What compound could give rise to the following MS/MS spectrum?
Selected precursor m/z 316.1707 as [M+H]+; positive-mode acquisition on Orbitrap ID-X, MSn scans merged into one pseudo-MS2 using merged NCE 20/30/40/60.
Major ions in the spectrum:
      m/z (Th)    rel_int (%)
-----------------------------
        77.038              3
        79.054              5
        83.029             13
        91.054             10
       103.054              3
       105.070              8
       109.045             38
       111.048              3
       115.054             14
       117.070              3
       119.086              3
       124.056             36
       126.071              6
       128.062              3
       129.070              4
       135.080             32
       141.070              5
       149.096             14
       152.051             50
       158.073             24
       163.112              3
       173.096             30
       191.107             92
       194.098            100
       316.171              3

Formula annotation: C19H22FNO2. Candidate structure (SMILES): c1cc(CCCC(=O)Nc2cccc(F)c2C)c(C)cc1OC.
